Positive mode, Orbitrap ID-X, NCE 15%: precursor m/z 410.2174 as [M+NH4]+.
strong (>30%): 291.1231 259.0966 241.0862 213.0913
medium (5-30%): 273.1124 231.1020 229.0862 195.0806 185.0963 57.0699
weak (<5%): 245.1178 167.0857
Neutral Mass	392.1835
Fragments	291.1231 C16H19O5+; 273.1124 C16H17O4+; 259.0966 C15H15O4+; 241.0862 C15H13O3+; 231.1020 C14H15O3+; 229.0862 C14H13O3+; 213.0913 C14H13O2+; 185.0963 C13H13O+
Formula	C21H28O7
Class	Lipids and lipid-like molecules > Prenol lipids > Terpene lactones
Groups	ester; lactone; aldehyde; alcohol; methoxy
Smiles	C1(CO)=CC2OC(=O)C(=C)C2C(OC(=O)C(C)CC)C(OC)C(C=O)=CCC1
Main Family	Asteraceae
